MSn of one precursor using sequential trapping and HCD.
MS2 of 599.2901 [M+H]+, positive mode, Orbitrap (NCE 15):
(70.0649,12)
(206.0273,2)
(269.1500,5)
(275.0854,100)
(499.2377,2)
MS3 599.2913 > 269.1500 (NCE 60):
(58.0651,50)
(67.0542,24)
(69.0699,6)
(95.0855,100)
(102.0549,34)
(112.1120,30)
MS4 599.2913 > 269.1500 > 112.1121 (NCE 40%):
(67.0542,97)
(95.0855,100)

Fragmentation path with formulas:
C31H43N4O6S+ -(C18H22N2O2S)-> C13H21N2O4+ -(C6H7NO4)-> C7H14N+
- Identify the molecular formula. C31H42N4O6S
- Structural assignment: CC(C(=O)NC(C(=O)N1CCCC1c1nc(C(=O)c2cccc(O)c2)cs1)C1CCCCC1)N(C)C(=O)OC(C)(C)C
- Compound: cIAP1 ligand 1
